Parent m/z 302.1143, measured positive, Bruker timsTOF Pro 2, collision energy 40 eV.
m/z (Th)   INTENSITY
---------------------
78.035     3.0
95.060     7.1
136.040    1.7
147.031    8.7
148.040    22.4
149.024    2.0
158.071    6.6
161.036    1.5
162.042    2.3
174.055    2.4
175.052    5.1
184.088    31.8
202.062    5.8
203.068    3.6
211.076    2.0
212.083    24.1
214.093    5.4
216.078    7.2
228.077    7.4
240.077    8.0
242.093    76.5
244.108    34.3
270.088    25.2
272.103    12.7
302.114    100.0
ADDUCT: [M+H]+
FORMULA: C15H15N3O4
SMILES: COC(=O)C1CCc2nnc(-c3ccc4c(c3)OCO4)n2C1
